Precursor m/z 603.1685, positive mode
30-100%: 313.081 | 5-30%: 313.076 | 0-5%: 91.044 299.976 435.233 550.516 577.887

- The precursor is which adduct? [2M+Na]+
- So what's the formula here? C14H14N2O5
- Common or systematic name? methyl 1-{[(2-carbamoyl-1,3-benzoxazol-5-yl)oxy]methyl}cyclopropane-1-carboxylate
- Resolved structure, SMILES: COC(=O)C1(COc2ccc3oc(C(N)=O)nc3c2)CC1
- Which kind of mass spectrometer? Bruker timsTOF Pro 2
- Collision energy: stepped 20/40/60 eV
- CCS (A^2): 236.9
